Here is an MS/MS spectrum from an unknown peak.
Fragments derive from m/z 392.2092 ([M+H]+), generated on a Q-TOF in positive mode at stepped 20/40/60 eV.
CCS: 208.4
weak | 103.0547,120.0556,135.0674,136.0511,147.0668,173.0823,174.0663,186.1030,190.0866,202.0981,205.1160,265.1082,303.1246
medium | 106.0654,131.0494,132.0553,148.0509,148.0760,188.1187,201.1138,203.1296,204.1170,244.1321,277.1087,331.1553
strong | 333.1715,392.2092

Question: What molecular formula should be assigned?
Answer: C22H25N5O2
Question: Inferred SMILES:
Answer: CC(=O)NC(Cc1nc(-c2ccc(N3CCCCC3)nc2)no1)c1ccccc1
